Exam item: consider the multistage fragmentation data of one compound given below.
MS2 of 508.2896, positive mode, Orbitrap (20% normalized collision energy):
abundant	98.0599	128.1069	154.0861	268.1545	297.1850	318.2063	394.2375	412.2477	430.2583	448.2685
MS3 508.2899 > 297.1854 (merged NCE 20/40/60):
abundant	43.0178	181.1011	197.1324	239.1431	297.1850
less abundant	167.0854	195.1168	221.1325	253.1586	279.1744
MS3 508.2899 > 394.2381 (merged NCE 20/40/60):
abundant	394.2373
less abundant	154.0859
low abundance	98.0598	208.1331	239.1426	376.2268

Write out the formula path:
C27H42NO8+ -(C7H17NO6)-> C20H25O2+
C27H42NO8+ -(C2H10O5)-> C25H32NO3+
Ion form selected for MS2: [M+H]+. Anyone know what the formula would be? C27H41NO8. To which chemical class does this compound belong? Lipids and lipid-like molecules / Fatty Acyls. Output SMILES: OC1(C)CC2(CO2)C(O)C(C=CC(C)=CCC2OC(C)C(NC(=O)C=CC(C)OC(C)=O)CC2C)O1.
